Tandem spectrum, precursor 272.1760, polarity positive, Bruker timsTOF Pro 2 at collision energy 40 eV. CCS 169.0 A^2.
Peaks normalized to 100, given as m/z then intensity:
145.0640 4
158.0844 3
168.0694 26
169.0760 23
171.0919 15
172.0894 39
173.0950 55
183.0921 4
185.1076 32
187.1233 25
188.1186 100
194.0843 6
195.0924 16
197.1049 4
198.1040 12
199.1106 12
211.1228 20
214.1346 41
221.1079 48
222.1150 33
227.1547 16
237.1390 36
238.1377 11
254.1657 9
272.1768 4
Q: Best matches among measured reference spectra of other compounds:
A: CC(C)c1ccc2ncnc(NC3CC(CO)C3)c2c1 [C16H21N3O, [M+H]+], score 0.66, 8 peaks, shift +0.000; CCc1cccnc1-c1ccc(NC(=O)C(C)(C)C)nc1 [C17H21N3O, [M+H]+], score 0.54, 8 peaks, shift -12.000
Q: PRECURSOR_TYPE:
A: [M+H]+
Q: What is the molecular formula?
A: C16H21N3O
Q: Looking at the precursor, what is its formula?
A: C16H22N3O+
Q: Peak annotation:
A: 237.1390 C16H17N2+, 222.1150 C15H14N2+, 221.1079 C15H13N2+, 214.1346 C13H16N3+, 188.1186 C11H14N3+, 185.1076 C12H13N2+, 169.0760 C11H9N2+, 168.0694 C11H8N2+
Q: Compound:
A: (1s,3r)-1-methyl-3-{[6-(propan-2-yl)quinazolin-4-yl]amino}cyclobutan-1-ol
Q: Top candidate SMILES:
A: C1C(Nc2ncnc3ccc(C(C)C)cc23)CC1(C)O
